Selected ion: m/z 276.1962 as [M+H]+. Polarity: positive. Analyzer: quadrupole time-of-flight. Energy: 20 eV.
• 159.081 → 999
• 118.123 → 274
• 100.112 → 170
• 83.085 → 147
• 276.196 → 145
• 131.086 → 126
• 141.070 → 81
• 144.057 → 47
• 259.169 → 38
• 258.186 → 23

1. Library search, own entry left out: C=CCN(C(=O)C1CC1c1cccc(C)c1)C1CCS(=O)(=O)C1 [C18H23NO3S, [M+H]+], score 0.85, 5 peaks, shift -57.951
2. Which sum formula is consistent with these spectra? C17H25NO2
3. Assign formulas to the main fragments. 159.081 C11H11O+, 131.086 C10H11+, 118.123 C6H16NO+, 100.112 C6H14N+, 83.085 C6H11+
4. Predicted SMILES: C(=O)(NC(CO)CC(C)C)C1CC1c1ccccc1C
